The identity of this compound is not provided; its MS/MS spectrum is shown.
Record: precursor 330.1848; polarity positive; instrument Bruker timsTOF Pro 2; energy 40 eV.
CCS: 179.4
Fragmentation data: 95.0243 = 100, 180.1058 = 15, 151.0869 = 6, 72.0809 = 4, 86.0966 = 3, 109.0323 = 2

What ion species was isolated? [M+H]+. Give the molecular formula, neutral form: C15H27N3O3S. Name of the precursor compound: 1-tert-butyl-N-[1-(ethanesulfonyl)propan-2-yl]-N-ethyl-1H-pyrazole-4-carboxamide. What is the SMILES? CCN(C(=O)c1cnn(C(C)(C)C)c1)C(C)CS(=O)(=O)CC.
